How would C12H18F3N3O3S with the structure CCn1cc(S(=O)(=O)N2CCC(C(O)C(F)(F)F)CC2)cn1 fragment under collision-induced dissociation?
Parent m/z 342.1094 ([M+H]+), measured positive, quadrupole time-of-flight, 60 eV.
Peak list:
67.029 / 61
80.050 / 15
81.045 / 17
84.081 / 14
95.062 / 24
96.069 / 64
97.046 / 16
111.056 / 15
115.035 / 35
130.992 / 48
136.037 / 23
137.022 / 19
154.047 / 22
159.023 / 50
164.067 / 33
182.079 / 100
Ion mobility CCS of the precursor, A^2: 170.6
